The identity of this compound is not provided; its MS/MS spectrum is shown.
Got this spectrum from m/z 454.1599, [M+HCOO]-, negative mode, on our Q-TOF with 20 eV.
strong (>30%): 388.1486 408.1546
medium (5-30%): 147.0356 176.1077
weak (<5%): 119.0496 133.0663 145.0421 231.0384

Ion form [M+HCOO]-; neutral M computed as 454.1599 - 44.9982 = 409.1617.
A 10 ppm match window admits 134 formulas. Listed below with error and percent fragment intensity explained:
C15H28N3O8P +0.7 ppm, 100%
C20H22F3N3O3 +0.9 ppm, 100%
C26H23N3S +1.0 ppm, 100%
C15H20FN9O4 -1.3 ppm, 100%
The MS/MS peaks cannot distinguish C20H22F3N3O3 from C26H23N3S. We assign C20H22F3N3O3 (+0.9 ppm error, RDBE 10).
Fragments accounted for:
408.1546 C20H21F3N3O3-, loss of formic acid from the adduct (CH2O2)
231.0384 C9H6F3N2O2-, loss of C12H17NO3
176.1077 C11H14NO-, loss of C10H9F3N2O4
Likely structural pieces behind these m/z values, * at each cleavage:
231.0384 *C(=O)NCc1cccnc1OCC(F)(F)F
176.1077 *N1CCOC(C)(c2ccccc2)C1
Conclusion: 2-methyl-2-phenyl-N-{[2-(2,2,2-trifluoroethoxy)pyridin-3-yl]methyl}morpholine-4-carboxamide, C20H22F3N3O3, CC1(c2ccccc2)CN(C(=O)NCc2cccnc2OCC(F)(F)F)CCO1.
